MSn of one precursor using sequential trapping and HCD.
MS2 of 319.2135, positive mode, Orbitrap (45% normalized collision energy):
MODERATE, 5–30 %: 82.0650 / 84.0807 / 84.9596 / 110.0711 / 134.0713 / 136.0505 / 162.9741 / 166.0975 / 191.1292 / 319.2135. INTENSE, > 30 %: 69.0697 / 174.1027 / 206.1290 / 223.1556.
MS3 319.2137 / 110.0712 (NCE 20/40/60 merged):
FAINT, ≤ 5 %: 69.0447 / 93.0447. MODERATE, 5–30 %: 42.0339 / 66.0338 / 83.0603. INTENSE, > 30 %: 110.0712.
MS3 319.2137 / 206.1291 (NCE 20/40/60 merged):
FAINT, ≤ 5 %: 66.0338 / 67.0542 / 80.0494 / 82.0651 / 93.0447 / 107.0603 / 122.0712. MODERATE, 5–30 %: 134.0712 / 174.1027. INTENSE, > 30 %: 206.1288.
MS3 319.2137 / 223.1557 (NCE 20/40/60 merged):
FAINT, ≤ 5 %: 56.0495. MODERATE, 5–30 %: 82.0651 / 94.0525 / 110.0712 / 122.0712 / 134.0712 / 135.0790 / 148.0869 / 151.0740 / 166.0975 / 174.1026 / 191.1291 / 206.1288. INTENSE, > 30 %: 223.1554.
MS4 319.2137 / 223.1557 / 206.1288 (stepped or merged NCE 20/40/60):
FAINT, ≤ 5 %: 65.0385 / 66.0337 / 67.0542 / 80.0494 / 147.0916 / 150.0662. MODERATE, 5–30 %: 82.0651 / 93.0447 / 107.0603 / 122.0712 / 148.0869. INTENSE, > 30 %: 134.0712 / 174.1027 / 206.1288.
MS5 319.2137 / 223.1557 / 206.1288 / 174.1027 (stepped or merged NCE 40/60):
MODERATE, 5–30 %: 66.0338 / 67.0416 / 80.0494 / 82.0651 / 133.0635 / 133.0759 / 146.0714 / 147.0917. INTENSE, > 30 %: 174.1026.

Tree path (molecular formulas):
C17H27N4O2+, minus C12H19NO2 gives C5H8N3+
C17H27N4O2+, minus C6H11NO gives C11H16N3O+
C17H27N4O2+, minus C6H8O gives C11H19N4O+, minus H3N gives C11H16N3O+, minus CH4O gives C10H12N3+
Adduct: [M+H]+
Formula: C17H26N4O2
Smiles: COC1CC(CNC(=O)C2CCCC2)N(c2cc(C)ncn2)C1
